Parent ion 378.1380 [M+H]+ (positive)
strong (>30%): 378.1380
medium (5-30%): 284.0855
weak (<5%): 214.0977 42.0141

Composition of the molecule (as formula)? C20H19N5OS. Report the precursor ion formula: C20H20N5OS+. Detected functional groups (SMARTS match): benzene ring; pyridine; piperazine; thiazole; pyrimidine. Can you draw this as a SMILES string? Cc1cccc2sc(N3CCN(c4cc(=O)n5ccccc5n4)CC3)nc12. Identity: 2-[4-(4-methyl-1,3-benzothiazol-2-yl)piperazin-1-yl]-4H-pyrido[1,2-a]pyrimidin-4-one. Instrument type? Orbitrap ID-X. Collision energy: 20% (normalized).
